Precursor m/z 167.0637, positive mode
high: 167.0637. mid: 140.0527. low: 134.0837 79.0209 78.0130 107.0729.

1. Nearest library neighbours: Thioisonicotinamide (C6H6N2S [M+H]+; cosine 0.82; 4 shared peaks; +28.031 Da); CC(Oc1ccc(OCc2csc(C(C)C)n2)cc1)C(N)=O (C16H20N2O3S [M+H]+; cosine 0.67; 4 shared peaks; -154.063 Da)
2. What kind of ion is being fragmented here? [M+H]+
3. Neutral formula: C8H10N2S
4. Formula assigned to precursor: C8H11N2S+
5. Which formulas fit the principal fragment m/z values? 134.0837 C8H10N2+
6. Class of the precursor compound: Pyridines and derivatives
7. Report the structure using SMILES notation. CCc1cc(C(=N)S)ccn1
8. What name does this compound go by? ethionamide
9. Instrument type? Orbitrap ID-X
10. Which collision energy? 20% (normalized)
